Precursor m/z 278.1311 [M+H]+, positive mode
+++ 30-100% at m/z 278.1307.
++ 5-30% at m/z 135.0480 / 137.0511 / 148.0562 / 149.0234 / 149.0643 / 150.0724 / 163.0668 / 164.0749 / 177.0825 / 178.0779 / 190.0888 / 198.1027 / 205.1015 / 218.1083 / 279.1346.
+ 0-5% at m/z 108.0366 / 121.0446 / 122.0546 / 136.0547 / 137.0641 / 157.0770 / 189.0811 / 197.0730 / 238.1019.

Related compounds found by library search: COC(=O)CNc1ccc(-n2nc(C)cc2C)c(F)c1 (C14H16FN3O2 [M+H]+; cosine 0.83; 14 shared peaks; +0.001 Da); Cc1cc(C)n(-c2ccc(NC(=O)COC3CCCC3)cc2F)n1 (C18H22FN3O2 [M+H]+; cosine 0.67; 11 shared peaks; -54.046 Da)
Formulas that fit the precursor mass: C11H17F2N3O3 (+0.1 ppm), C13H21ClFNO2 (-2.4 ppm), C14H19N3OS (-3.8 ppm), C9H14F3N7 (-8.9 ppm); 20 CHNOPSFCl formulas within 10 ppm
Write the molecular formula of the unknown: C14H19N3OS
Any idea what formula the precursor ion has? C14H20N3OS+
Fragmentation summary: 238.1019 C11H16N3OS+; 157.0770 C10H9N2+
What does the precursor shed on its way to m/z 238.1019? C3H4
Give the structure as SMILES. CC(C)(NCc1noc2c1CCCC2)c1nccs1
Exam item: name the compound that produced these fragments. [(4,5,6,7-tetrahydro-1,2-benzoxazol-3-yl)methyl][2-(1,3-thiazol-2-yl)propan-2-yl]amine
MS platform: Bruker timsTOF Pro 2
Energy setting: 20/40/60 eV combined
